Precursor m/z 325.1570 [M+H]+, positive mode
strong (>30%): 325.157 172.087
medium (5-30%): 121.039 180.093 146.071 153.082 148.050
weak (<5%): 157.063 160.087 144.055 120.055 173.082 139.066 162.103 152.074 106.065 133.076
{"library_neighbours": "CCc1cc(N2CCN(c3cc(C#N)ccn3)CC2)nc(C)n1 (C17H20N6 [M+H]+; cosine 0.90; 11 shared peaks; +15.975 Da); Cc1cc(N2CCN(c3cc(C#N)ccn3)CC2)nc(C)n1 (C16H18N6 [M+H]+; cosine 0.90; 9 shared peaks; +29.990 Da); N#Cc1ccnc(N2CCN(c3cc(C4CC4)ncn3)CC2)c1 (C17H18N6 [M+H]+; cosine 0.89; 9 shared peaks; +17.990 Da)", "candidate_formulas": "C17H17FN6 (-0.5 ppm), C14H26FO5P (-1.4 ppm), C18H25ClO3 (+1.5 ppm), C16H27ClF2S (+2.2 ppm), C12H26ClN4O2P (+4.7 ppm); 20 CHNOPSFCl formulas within 5 ppm", "formula": "C17H17FN6", "precursor_ion": "C17H18FN6+", "smiles": "N#Cc1cccc(N2CCN(c3ncnc(C4CC4)c3F)CC2)n1", "instrument": "Orbitrap ID-X", "collision_energy": "stepped or merged NCE 20/45/60"}
